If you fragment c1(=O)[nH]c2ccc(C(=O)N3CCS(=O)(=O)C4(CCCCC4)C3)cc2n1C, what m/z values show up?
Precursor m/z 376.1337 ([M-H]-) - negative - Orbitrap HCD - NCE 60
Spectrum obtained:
large (>30%): [284.1407, 147.0561]
medium (5-30%): [149.0353, 146.0484, 63.9621, 41.9981]
small (<5%): [312.1720, 216.0777, 186.0672, 162.0432, 160.0639, 132.0327, 106.0660, 64.9699]
